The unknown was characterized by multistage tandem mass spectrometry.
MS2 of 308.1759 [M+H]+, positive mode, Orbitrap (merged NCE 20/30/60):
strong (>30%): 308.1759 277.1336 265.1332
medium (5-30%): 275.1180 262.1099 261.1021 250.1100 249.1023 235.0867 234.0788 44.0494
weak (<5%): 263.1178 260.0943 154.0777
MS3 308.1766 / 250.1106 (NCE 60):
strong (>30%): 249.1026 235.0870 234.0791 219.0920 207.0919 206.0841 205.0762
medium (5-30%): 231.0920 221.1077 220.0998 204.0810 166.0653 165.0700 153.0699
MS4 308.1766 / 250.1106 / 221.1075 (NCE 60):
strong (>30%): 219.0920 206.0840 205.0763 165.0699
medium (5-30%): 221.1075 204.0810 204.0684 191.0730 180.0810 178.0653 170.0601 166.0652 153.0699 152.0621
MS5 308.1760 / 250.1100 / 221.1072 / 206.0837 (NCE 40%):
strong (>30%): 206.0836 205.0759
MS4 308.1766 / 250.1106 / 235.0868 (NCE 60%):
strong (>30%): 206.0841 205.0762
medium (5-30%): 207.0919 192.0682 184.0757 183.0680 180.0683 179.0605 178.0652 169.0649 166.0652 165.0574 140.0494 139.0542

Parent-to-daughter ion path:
C19H22N3O+, minus C3H8N gives C16H14N2O+, minus CHO gives C15H13N2+, minus CH3 gives C14H10N2+
C19H22N3O+, minus C3H8N gives C16H14N2O+, minus CH3 gives C15H11N2O+
{"formula": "C19H21N3O", "class": "Benzazepines", "smiles": "C(=O)c1cnc2n1CCc1ccccc1C2=C1CCN(C)CC1", "name": "Alcaftadine"}
